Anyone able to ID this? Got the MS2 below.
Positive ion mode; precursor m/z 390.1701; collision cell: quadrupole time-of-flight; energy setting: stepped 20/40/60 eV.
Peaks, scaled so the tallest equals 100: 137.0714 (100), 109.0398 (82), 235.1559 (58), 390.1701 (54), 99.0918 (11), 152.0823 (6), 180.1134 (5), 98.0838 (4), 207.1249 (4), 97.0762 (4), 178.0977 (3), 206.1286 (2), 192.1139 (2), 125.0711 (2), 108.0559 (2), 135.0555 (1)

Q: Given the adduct [M+H]+, what is the neutral mass? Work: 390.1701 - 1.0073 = 389.1628 Da.
Searched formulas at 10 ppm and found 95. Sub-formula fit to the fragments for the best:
C14H21F2N7O4 +1.3 ppm, 100%
C17H23N7O2S -1.5 ppm, 100%
C19H24ClN5O2 +2.5 ppm, 100%
C17H20F5N5 -2.7 ppm, 100%
Fragment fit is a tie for C19H24ClN5O2 and C17H20F5N5. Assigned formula C19H24ClN5O2 (+2.5 ppm, RDBE 10).
MS2 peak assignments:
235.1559 C12H19N4O+, loss of C7H6ClNO
152.0823 C7H10N3O+, loss of C12H15ClN2O
137.0714 C7H9N2O+, loss of C12H16ClN3O
109.0398 C5H5N2O+, loss of C14H20ClN3O
99.0918 C5H11N2+, loss of C14H14ClN3O2
Likely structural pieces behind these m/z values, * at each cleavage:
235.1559 *CN1CCN(C(=O)c2cc(C)nn2CC)CC1
152.0823 *N(*)C(=O)c1cc(C)nn1CC
137.0714 *C(=O)c1cc(C)nn1CC
109.0398 *C(=O)c1cc(C)nn1*
Identity: N-(2-chlorophenyl)-2-[4-(1-ethyl-3-methyl-1H-pyrazole-5-carbonyl)piperazin-1-yl]acetamide, C19H24ClN5O2, structure CCn1nc(C)cc1C(=O)N1CCN(CC(=O)Nc2ccccc2Cl)CC1.
